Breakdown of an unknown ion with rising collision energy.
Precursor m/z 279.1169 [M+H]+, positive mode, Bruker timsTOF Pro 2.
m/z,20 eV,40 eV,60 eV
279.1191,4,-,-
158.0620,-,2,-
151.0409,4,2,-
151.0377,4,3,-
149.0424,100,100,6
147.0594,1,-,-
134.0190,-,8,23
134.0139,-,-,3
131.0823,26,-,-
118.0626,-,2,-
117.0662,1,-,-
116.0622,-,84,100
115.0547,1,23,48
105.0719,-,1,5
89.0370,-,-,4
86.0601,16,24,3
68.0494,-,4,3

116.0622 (C9H8+) becomes the base peak at high energy, while 149.0424 (C9H9S+) holds that role at low energy.
FRAGMENTS: 149.0424 C9H9S+; 134.0190 C8H6S+; 131.0823 C5H11N2O2+; 116.0622 C9H8+; 115.0547 C9H7+; 86.0601 C4H8NO+
FORMULA: C14H18N2O2S
SMILES: O=C(NC1CCSc2ccccc21)C1CC(O)CN1
